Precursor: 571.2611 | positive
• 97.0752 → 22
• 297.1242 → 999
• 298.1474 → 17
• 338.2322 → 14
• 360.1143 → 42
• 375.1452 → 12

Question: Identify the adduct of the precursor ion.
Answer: [2M+Na]+
Question: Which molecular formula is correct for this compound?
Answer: C12H22N2O3S
Question: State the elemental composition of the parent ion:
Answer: C24H44N4NaO6S2+
Question: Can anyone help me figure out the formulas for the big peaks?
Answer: 297.1242 C12H22N2NaO3S+
Question: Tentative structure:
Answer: C1C(C)OCCN1S(=O)(=O)N1CC2CCCC2C1
Question: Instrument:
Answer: Bruker timsTOF Pro 2
Question: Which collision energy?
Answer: 20/40/60 eV combined
Question: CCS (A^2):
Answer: 241.0
